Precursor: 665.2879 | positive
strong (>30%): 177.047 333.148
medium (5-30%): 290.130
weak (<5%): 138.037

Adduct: [2M+H]+
Neutral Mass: 332.1397
Formula: C15H17FN6O2
Rdbe: 10
Smiles: Cc1nnnn1-c1ccc(C(=O)N2CC(=O)NCC2(C)C)c(F)c1
Name: 4-[2-fluoro-4-(5-methyl-1H-1,2,3,4-tetrazol-1-yl)benzoyl]-5,5-dimethylpiperazin-2-one
Instrument: Bruker timsTOF Pro 2
Collision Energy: 20/40/60 eV combined
Ccs: 244.4
